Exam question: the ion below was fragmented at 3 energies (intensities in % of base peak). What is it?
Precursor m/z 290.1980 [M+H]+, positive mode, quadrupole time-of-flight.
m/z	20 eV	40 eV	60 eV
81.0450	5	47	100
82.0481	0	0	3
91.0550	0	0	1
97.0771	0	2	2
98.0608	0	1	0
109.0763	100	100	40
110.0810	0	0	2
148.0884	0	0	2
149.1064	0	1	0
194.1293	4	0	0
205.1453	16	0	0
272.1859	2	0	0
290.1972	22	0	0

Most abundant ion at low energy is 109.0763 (C6H9N2+); at high energy it is 81.0450 (C4H5N2+).
Empirical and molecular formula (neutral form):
C15H23N5O
Known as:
(2R,3S)-2-(1,5-dimethyl-1H-pyrazol-4-yl)-N-[(1-ethyl-1H-pyrazol-4-yl)methyl]oxolan-3-amine
Which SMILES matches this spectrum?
O1CCC(NCc2cnn(CC)c2)C1c1cnn(C)c1C
